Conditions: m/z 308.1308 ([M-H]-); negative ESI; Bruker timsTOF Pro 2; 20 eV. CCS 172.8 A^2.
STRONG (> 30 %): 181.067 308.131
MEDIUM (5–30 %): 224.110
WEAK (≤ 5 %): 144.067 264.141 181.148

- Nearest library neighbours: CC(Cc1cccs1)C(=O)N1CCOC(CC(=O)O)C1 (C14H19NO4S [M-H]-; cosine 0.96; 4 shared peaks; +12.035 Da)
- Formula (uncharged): C16H20FNO4
- Fragmentation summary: 224.110 C12H15FNO2-; 144.067 C6H10NO3-
- Name: 2-{4-[3-(3-fluorophenyl)-2-methylpropanoyl]morpholin-2-yl}acetic acid
- Canonical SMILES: CC(Cc1cccc(F)c1)C(=O)N1CCOC(CC(=O)O)C1
